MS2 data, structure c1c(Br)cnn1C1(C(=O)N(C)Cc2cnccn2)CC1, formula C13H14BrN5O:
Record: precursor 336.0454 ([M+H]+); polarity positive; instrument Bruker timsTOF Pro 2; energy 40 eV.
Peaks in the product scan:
[277.009,2]
[184.972,100] C6H6BrN2+
[175.074,3] C9H9N3O+
[158.956,25] C4H4BrN2+
[157.960,10]
[123.079,3]
[122.072,2] C6H8N3+
[106.053,24] C6H6N2+
[105.046,9] C6H5N2+
[93.045,3] C5H5N2+
[80.050,4] C5H6N+
[79.043,22] C5H5N+
